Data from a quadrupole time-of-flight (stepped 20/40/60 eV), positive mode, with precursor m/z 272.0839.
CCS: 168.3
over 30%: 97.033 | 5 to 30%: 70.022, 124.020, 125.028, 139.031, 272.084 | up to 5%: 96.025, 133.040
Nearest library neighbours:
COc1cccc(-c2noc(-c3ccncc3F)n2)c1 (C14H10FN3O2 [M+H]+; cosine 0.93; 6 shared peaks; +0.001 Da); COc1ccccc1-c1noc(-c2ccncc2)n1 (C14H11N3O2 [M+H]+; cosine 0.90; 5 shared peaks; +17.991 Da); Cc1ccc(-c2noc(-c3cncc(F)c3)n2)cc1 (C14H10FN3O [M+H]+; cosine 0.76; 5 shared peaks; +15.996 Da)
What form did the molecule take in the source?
[M+H]+
What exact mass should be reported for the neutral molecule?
271.0757
Chemical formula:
C14H10FN3O2
Write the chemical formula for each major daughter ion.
97.033 C5H4FN+, 96.025 C5H3FN+
Proposed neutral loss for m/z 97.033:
C9H7N2O2
Structure, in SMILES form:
COc1ccc(-c2noc(-c3ccncc3F)n2)cc1
